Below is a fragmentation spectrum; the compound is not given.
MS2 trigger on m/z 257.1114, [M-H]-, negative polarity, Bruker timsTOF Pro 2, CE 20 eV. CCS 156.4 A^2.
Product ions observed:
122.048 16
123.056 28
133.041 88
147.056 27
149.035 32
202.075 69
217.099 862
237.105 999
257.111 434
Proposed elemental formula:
C12H16F2N2O2
Canonical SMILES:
Cc1ccc(NC(=O)C(C)(C)CC(F)F)c(O)n1
